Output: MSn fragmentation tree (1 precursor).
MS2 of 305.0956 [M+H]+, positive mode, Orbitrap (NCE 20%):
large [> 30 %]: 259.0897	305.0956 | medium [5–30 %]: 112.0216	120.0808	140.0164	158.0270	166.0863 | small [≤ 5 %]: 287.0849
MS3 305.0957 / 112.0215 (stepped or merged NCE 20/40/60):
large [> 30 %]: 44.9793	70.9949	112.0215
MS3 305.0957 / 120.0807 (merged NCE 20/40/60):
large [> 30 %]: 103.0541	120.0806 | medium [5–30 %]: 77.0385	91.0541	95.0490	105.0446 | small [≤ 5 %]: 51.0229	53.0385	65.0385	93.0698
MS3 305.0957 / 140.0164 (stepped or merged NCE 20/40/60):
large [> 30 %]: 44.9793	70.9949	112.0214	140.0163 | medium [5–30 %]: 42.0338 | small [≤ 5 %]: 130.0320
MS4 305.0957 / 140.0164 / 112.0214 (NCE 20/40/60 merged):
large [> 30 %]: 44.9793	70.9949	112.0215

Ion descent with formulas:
C15H17N2O3S+, minus C10H11NO3 gives C5H6NS+
C15H17N2O3S+, minus C7H7NO3S gives C8H10N+
C15H17N2O3S+, minus C9H11NO2 gives C6H6NOS+, minus CO gives C5H6NS+
formula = C15H16N2O3S
class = Amino acids, peptides, and analogues
smiles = Cc1nc(CC(=O)NC(Cc2ccccc2)C(=O)O)cs1
name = EiM08-15093
